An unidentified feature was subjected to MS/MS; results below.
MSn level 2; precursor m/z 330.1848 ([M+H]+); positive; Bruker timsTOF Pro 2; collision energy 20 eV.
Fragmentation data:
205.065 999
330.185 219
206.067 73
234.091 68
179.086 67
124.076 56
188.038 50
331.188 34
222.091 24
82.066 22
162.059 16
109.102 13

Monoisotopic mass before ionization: 329.1773. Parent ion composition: C15H28N3O3S+. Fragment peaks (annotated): 234.091 C8H16N3O3S+, 188.038 C7H10NO3S+, 124.076 C7H10NO+. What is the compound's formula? C15H27N3O3S. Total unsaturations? 4. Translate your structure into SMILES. NS(=O)(=O)CC1CCN(C(=O)NCC2(C3CC3)CCC2)CC1.
